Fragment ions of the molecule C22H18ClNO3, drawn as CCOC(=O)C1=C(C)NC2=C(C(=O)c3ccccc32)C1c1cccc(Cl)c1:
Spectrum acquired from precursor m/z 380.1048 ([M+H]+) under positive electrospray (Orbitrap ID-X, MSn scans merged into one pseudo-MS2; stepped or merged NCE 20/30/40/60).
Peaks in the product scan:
139.0541; 13.0 | 140.0494; 8.0 | 153.0572; 5.6 | 166.0651; 27.0 | 194.0600; 38.5 | 196.0756; 7.1 | 222.0550; 22.9 | 240.0655; 100.0 | 268.0969; 79.3 | 298.0864; 23.5 | 334.0629; 24.7 | 380.1040; 21.2
